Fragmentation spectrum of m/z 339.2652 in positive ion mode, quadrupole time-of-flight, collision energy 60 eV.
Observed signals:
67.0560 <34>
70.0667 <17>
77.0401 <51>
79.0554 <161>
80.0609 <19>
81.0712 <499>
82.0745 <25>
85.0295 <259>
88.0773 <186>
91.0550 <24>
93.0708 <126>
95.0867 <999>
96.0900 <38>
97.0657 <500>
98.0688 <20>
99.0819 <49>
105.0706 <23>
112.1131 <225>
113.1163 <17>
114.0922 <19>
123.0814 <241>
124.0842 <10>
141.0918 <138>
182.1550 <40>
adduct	[M+H]+
neutral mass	338.2569
precursor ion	C19H35N2O3+
formula	C19H34N2O3
rdbe	4
smiles	CC(NC(=O)CCC1CCCCO1)C1(N2CCOCC2)CCCC1
